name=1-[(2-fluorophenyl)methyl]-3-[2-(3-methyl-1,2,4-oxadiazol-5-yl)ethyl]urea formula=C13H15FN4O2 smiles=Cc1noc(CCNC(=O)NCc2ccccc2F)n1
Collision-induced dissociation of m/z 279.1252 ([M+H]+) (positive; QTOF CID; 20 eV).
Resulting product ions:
LARGE (> 30 %): 99.0556 [C4H7N2O+] / 109.0445 [C7H6F+] / 128.0822 [C5H10N3O+]
MEDIUM (5–30 %): 111.0553 [C5H7N2O+] / 126.0720 [C7H9FN+] / 154.0618 [C6H8N3O2+] / 169.0776 [C8H10FN2O+]
SMALL (≤ 5 %): 279.1286 [C13H16FN4O2+]
CCS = 161.0
